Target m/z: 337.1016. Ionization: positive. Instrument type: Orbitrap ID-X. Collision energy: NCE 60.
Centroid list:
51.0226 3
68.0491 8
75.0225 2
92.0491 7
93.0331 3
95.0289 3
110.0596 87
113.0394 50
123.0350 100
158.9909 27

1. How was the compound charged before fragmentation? [M+H]+
2. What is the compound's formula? C16H17FN2O3S
3. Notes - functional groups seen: sulfonamide; benzene ring; pyridine; pyrrolidine; aryl fluoride
4. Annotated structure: Cc1cccc(OC2CCN(S(=O)(=O)c3ccc(F)cc3)C2)n1
